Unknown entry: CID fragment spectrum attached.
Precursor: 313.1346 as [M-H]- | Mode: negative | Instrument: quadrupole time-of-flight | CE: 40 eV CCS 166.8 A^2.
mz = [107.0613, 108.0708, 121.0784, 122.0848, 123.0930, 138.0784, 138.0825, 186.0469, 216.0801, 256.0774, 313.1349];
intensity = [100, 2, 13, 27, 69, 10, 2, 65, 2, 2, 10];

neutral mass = 314.1413
precursor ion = C13H21N4O3S-
fragments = 186.0469 C7H10N2O2S-, 123.0930 C7H11N2-, 122.0848 C7H10N2-, 121.0784 C7H9N2-, 107.0613 C6H7N2-
formula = C13H22N4O3S
rdbe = 5
groups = amide, sulfonamide, pyrazole
smiles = CN(CC(=O)NC1CC1)S(=O)(=O)c1cn[nH]c1C(C)(C)C
name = N-cyclopropyl-2-(N-methyl-5-tert-butyl-1H-pyrazole-4-sulfonamido)acetamide
